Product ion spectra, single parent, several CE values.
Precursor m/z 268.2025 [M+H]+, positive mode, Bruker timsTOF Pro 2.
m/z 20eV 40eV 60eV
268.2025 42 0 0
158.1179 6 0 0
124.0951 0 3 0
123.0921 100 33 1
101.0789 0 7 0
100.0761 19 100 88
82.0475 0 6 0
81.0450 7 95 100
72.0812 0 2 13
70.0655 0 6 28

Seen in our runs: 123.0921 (C7H11N2+) tops the low-energy scan, 81.0450 (C4H5N2+) tops the high-energy scan.
Which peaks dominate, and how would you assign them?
123.0921 C7H11N2+, 100.0761 C5H10NO+, 81.0450 C4H5N2+, 72.0812 C4H10N+, 70.0655 C4H8N+
Give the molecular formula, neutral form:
C14H25N3O2
Compound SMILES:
C1(CCOC)COCCN1Cc1nccn1C(C)C
